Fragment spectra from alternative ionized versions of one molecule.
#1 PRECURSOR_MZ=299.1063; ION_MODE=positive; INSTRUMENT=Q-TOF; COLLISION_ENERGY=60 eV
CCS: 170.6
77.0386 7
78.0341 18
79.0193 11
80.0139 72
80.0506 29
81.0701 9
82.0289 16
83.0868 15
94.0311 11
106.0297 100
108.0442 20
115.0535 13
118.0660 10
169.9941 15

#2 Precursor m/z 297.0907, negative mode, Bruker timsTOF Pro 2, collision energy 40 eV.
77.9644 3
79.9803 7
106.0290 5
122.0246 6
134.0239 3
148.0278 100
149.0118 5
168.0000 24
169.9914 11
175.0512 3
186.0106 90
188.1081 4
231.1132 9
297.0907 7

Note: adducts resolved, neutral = 298.0990 from 299.1063 as [M+H]+, 298.0980 from 297.0907 as [M-H]-.
Q: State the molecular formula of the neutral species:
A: C13H18N2O4S
Q: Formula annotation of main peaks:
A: from the [M-H]- precursor, 186.0106 C6H6N2O3S-, 169.9914 C6H4NO3S-, 168.0000 C6H4N2O2S-, 106.0290 C6H4NO-, 79.9803 H2NO2S-
Q: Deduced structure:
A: C=C(C)CC(C)C(=O)Nc1ccc(O)c(S(N)(=O)=O)c1
